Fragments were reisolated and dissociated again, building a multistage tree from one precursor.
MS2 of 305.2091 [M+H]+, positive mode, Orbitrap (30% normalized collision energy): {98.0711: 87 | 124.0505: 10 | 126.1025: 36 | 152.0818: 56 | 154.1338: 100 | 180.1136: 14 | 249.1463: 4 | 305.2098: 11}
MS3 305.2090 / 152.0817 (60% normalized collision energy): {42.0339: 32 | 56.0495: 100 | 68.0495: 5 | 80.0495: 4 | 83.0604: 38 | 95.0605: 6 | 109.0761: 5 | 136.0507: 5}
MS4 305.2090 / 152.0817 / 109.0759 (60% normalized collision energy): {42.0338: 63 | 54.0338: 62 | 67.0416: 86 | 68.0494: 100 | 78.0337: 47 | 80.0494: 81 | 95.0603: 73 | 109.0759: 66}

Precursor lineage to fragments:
C15H25N6O+, minus C8H15N3 gives C7H10N3O+, minus CHNO gives C6H9N2+
- Which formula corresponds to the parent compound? C15H24N6O
- Identify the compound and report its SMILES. CCC(C)n1nc(NC(=O)Nc2c(C)nn(C)c2C)cc1C
